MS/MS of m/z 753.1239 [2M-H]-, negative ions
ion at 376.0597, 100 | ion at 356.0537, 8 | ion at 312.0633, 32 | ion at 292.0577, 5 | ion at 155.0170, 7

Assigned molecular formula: C14H14F3N3O4S. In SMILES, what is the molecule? Cc1cc(S(=O)(=O)Nc2cc(C)n(CC(F)(F)F)n2)ccc1C(=O)O. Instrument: Bruker timsTOF Pro 2. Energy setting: 20/40/60 eV combined. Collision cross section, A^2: 244.4.
